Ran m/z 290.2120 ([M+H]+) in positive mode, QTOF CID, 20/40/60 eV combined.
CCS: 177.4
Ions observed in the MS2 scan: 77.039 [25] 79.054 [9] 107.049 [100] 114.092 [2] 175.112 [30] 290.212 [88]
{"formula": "C18H27NO2", "smiles": "CC1(CO)CCCN1Cc1cccc(OC2CCCC2)c1"}
